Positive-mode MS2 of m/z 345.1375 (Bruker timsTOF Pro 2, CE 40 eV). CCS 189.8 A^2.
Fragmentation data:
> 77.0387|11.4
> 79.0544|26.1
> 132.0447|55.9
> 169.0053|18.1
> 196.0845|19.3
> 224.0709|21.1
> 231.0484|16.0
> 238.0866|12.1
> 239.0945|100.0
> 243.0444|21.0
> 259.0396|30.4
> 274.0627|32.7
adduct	[M+H]+
formula	C19H21ClN2O2
smiles	N1(Cc2cccc(NC(=O)c3cc(Cl)ccc3OC)c2)CCCC1
